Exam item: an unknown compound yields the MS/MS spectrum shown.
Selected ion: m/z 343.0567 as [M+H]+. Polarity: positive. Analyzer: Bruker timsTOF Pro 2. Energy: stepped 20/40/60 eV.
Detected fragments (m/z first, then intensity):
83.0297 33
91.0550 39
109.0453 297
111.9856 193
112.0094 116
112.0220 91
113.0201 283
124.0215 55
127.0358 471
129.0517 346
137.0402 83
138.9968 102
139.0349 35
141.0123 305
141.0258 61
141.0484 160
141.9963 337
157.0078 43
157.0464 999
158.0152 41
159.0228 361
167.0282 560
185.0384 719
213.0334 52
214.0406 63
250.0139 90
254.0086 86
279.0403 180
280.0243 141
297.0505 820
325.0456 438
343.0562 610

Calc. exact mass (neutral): 342.0486. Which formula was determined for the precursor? C14H13F2N2O4S+. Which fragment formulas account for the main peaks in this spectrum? 297.0505 C13H11F2N2O2S+, 185.0384 C7H9N2O2S+, 157.0464 C8H7F2O+. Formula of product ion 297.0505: C13H11F2N2O2S+. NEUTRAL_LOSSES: CH2O2 (formic acid (or H2O + CO)) to 297.0505. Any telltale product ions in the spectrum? 109.0453 = fluorobenzyl. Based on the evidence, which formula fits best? C14H12F2N2O4S. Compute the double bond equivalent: 9. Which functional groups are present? carboxylic acid, amide, benzene ring, thiazole, aryl fluoride. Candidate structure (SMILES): OC(=O)c1csc(CNC(=O)C(C)Oc2ccc(F)c(F)c2)n1.
